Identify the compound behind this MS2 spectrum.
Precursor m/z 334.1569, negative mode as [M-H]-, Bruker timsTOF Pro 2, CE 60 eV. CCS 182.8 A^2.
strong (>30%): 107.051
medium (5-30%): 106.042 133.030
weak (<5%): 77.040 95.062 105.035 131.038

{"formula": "C20H21N3O2", "groups": "amide; phenol; benzene ring; pyrazole", "smiles": "Cc1cc(C)n(-c2ccccc2CNC(=O)Cc2ccccc2O)n1"}
